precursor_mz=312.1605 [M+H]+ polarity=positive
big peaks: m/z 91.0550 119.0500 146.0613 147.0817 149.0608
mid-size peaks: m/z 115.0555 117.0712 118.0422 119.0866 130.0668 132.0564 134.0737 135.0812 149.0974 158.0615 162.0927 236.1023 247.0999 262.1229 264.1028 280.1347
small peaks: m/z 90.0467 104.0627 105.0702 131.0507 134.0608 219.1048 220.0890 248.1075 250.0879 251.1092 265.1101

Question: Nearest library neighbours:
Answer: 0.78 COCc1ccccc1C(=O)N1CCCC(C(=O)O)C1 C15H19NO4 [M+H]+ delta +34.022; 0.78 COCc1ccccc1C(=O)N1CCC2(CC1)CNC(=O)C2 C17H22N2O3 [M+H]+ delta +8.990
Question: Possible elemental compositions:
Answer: C14H24F3NOS (+0.5 ppm), C12H21N7OS (+1.3 ppm), C19H21NO3 (+3.5 ppm), C9H19F2N7O3 (+4.8 ppm), C14H19F2N5O (-8.2 ppm); 27 CHNOPSFCl formulas within 10 ppm
Question: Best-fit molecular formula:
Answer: C19H21NO3
Question: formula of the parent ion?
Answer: C19H22NO3+
Question: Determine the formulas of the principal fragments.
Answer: 280.1347 C18H18NO2+, 149.0974 C10H13O+, 149.0608 C9H9O2+, 147.0817 C10H11O+, 146.0613 C9H8NO+, 132.0564 C9H8O+, 119.0500 C8H7O+, 91.0550 C7H7+
Question: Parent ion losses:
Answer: CH4O (methanol) to 280.1347
Question: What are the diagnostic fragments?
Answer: 91.0550 = benzyl/tropylium
Question: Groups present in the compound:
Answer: amide; methoxy; benzene ring
Question: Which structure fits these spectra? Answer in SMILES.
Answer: COCc1ccccc1C(=O)N1CCc2cccc(OC)c2C1
Question: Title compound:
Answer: 8-methoxy-2-[2-(methoxymethyl)benzoyl]-1,2,3,4-tetrahydroisoquinoline
Question: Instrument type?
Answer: Bruker timsTOF Pro 2
Question: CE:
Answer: 40 eV
Question: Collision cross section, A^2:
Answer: 171.3
